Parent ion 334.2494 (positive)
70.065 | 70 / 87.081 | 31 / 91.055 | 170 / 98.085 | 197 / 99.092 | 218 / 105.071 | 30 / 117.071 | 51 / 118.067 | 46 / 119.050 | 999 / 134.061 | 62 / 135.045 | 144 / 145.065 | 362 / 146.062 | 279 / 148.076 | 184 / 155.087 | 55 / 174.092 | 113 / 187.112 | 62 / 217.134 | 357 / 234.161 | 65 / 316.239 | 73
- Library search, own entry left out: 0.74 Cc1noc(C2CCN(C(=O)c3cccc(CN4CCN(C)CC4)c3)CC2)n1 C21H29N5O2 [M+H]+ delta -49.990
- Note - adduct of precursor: [M+H]+
- What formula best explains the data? C19H31N3O2
- Note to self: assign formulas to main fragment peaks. 217.134 C13H17N2O+; 146.062 C9H8NO+; 145.065 C10H9O+; 119.050 C8H7O+; 99.092 C5H11N2+
- Inferred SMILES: CC(C)C(C)(O)CNC(=O)c1cccc(CN2CCN(C)CC2)c1
- Instrument: Bruker timsTOF Pro 2
- CE: 40 eV
- Collision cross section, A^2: 193.8
